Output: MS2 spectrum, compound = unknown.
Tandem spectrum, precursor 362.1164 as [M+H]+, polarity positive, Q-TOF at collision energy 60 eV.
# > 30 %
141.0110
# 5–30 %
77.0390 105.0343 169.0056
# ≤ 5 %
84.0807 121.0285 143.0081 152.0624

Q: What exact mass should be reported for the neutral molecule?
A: 361.1081
Q: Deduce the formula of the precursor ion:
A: C19H21ClNO4+
Q: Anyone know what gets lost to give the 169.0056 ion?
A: C11H15NO2
Q: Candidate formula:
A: C19H20ClNO4
Q: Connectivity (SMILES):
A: O=C(O)c1ccc(CN(CC)CC2COc3ccccc3O2)cc1Cl
